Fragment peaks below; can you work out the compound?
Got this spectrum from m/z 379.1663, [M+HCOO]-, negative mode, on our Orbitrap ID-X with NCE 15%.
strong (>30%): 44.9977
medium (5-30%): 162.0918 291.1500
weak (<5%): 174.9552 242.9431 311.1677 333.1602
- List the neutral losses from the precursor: CH2O2 (formic acid from the adduct) to 333.1602
- What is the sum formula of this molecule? C21H22N2O2
- Ring/double-bond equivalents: 12
- Resolved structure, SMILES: CC(=O)N1C=Cc2ccccc2C1CC(=O)NC(C)c1ccccc1
